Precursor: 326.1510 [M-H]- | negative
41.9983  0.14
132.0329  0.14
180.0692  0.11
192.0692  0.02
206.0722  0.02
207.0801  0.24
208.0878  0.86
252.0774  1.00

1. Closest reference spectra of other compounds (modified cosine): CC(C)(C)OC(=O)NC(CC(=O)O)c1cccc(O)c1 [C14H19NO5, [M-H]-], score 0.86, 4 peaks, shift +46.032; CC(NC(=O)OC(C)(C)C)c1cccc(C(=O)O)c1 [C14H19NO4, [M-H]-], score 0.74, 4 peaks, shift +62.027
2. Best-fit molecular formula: C18H21N3O3
3. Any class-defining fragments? 41.9983 = cyanate
4. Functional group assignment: amide; aniline nitrogen; carbamate; benzene ring
5. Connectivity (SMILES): c1(C(=O)Nc2ccccc2NC(=O)OC(C)(C)C)ccc(N)cc1
6. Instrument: Orbitrap ID-X, MSn scans merged into one pseudo-MS2
7. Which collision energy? NCE 20/30/40/60 merged
